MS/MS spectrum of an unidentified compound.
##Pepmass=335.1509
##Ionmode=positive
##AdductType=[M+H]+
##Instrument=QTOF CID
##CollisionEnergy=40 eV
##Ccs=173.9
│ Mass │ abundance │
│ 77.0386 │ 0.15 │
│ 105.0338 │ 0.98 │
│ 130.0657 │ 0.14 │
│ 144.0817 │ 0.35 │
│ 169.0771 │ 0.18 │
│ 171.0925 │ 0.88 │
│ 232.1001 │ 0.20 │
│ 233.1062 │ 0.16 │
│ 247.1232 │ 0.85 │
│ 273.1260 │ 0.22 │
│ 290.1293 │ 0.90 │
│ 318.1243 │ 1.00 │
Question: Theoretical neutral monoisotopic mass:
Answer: 334.1430
Question: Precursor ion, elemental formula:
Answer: C19H19N4O2+
Question: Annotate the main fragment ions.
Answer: 318.1243 C19H16N3O2+; 290.1293 C18H16N3O+; 105.0338 C7H5O+
Question: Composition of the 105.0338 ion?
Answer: C7H5O+
Question: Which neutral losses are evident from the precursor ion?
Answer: H3N (ammonia) to 318.1243; CH3NO (formamide (or NH3 + CO)) to 290.1293
Question: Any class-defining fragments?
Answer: 105.0338 = benzoyl, 77.0386 = phenyl
Question: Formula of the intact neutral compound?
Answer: C19H18N4O2
Question: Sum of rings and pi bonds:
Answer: 13
Question: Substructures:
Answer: amide, benzene ring, pyrazole
Question: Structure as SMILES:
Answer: Cn1cc(-c2cccc(CNC(=O)c3ccc(C(N)=O)cc3)c2)cn1
